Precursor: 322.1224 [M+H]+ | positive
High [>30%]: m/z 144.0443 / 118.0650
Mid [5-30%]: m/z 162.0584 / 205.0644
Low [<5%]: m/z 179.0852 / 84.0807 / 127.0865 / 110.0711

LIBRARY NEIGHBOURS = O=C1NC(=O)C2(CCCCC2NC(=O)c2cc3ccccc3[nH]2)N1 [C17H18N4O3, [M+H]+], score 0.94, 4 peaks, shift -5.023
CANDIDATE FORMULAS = C7H21ClFN7O2S (+0.4 ppm), C15H19N3O3S (+1.3 ppm), C10H14F3N7O2 (-3.1 ppm), C12H23ClF3NOS (+3.2 ppm), C11H18F2N5O2P (-4.7 ppm); 27 CHNOPSFCl formulas within 5 ppm
FORMULA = C15H19N3O3S
PRECURSOR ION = C15H20N3O3S+
SMILES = CS(=O)(=O)N1CCCC(NC(=O)c2cc3ccccc3[nH]2)C1
NAME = N-(1-methanesulfonylpiperidin-3-yl)-1H-indole-2-carboxamide
INSTRUMENT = Orbitrap ID-X
COLLISION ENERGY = NCE 30%
